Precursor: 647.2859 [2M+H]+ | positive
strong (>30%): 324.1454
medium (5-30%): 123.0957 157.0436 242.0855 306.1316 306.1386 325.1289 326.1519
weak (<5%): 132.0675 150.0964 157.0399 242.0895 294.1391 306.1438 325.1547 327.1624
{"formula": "C17H17N5O2", "fragments": "324.1454 C17H18N5O2+; 157.0399 C9H5N2O+", "rdbe": "12", "smiles": "Cn1nccc1C1OCCC1NC(=O)c1ccnc2ccncc12", "instrument": "Bruker timsTOF Pro 2", "collision_energy": "stepped 20/40/60 eV"}
